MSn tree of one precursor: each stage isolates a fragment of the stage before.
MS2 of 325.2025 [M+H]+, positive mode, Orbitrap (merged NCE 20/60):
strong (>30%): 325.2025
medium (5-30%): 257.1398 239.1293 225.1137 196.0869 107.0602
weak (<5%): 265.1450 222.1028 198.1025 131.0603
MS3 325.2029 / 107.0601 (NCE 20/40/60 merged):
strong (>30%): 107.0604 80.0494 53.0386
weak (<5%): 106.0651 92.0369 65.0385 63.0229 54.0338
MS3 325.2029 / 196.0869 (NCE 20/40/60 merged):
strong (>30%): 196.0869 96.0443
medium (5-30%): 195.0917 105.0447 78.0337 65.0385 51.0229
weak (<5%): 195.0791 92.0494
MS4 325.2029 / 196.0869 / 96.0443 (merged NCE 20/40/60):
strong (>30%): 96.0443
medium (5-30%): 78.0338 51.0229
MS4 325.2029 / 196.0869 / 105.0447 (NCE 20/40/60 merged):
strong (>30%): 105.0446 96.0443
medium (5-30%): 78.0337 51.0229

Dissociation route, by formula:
C19H25N4O+, minus C7H15NO gives C12H10N3+
FORMULA	C19H24N4O
SMILES	CC(C)C1CN(c2nc(-c3ccccn3)nc3c2CCC3)CCO1
NAME	2-(propan-2-yl)-4-[2-(pyridin-2-yl)-5H,6H,7H-cyclopenta[d]pyrimidin-4-yl]morpholine
